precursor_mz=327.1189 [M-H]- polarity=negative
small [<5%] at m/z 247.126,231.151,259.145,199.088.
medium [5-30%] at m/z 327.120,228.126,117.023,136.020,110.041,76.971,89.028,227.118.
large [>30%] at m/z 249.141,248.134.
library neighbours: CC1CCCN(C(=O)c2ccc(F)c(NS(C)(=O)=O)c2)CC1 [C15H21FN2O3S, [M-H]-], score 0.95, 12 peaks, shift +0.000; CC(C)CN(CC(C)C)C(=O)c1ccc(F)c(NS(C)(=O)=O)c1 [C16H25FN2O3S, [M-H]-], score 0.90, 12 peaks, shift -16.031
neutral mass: 328.1257
candidate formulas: C15H18F6O (0.0 ppm), C15H21FN2O3S (+1.5 ppm), C10H16F4N6O2 (-2.8 ppm), C15H18F2N2O4 (+8.3 ppm), C10H19F3N6OS (-9.6 ppm); 59 CHNOPSFCl formulas within 10 ppm
formula: C15H21FN2O3S
fragments: 249.141 C14H18FN2O-, 248.134 C14H17FN2O-, 228.126 C14H16N2O-
groups: amide, aniline nitrogen, sulfonamide, benzene ring, piperidine, aryl fluoride
smiles: C1CCN(C(=O)c2ccc(F)c(NS(C)(=O)=O)c2)C(CC)C1
instrument: Bruker timsTOF Pro 2
collision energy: 40 eV
ccs: 176.7
